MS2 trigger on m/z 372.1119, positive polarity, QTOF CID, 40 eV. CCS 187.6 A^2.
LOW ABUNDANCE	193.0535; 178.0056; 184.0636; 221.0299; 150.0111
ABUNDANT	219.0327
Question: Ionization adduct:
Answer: [M+H]+
Question: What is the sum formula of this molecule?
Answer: C19H18ClN3O3
Question: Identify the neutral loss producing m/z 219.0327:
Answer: C8H11NO2
Question: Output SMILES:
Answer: COc1ccc(NC(=O)c2cn(C)nc2-c2ccccc2Cl)cc1OC
